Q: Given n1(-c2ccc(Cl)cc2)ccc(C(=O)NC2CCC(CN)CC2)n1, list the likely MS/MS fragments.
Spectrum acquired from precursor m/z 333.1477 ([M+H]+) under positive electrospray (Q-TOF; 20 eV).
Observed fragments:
mz,intensity,formula
95.086,506,C7H11+
112.113,996,C7H14N+
205.017,999,C10H6ClN2O+
222.043,946,C10H9ClN3O+
316.122,499,C17H19ClN3O+
333.149,770,C17H22ClN4O+
CCS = 188.6
